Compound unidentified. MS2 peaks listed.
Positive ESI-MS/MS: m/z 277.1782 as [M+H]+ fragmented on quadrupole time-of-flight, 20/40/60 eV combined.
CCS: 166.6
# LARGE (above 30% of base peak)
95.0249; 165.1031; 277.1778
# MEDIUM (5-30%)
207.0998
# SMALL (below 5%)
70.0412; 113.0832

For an [M+H]+ ion, the uncharged species has mass 277.1782 - 1.0073 = 276.1709 Da.
Mass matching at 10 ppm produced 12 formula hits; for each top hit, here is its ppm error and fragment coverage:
C10H21FN6O2 -0.3 ppm, 100%
C11H25N4O2P -2.1 ppm, 100%
C12H25ClN4O -2.8 ppm, 6%
C13H20N6O +3.9 ppm, 100%
Tied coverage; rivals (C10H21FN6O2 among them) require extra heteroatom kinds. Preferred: C13H20N6O, +3.9 ppm, RDBE 7.
Main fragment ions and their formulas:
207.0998 C8H11N6O+, loss of C5H10
165.1031 C9H13N2O+, loss of C4H8N4
113.0832 C4H9N4+, loss of C9H12N2O
95.0249 C4H3N2O+, loss of C9H18N4
Fragment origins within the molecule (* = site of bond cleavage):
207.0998 *n1ccc(C(=O)N(C)Cc2nnc[nH]2)n1
165.1031 *C(=O)c1ccn(C(CC)CC)n1
113.0832 *N(C)Cc1nnc[nH]1
95.0249 *C(=O)c1ccn(*)n1
ID: CCC(CC)n1ccc(C(=O)N(C)Cc2nnc[nH]2)n1  FORMULA: C13H20N6O
